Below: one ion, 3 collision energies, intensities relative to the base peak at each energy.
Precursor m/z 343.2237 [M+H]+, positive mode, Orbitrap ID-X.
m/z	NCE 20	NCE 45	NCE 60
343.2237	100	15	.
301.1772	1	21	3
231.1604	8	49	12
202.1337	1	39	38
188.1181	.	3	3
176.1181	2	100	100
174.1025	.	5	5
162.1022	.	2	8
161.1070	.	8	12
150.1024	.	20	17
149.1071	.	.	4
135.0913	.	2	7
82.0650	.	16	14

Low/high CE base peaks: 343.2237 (C18H27N6O+) / 176.1181 (C10H14N3+).
Q: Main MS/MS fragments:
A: 301.1772 C15H21N6O+; 231.1604 C13H19N4+; 202.1337 C12H16N3+; 176.1181 C10H14N3+; 161.1070 C10H13N2+; 150.1024 C8H12N3+; 82.0650 C5H8N+
Q: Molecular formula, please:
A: C18H26N6O
Q: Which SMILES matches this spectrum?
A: Cc1nc2c(c(N3CCN(Cc4nc(C(C)C)no4)CC3)n1)CCC2
